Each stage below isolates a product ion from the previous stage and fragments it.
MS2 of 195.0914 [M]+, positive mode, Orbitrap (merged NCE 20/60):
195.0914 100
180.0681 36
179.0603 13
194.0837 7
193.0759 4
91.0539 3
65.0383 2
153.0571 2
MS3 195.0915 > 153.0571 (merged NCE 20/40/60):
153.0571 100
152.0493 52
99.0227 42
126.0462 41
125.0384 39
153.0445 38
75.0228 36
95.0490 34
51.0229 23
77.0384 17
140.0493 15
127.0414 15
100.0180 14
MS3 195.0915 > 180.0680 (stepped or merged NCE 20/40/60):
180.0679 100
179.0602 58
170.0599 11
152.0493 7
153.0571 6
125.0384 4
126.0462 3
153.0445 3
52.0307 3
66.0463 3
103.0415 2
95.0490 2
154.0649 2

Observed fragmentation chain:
C13H11N2+ -(C2H4N)-> C11H7N+
C13H11N2+ -(CH3)-> C12H8N2+
What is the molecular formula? C13H11N2+. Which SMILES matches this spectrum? C[n+]1c2ccccc2nc2ccccc21. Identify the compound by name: 5-methylphenazin-5-ium.
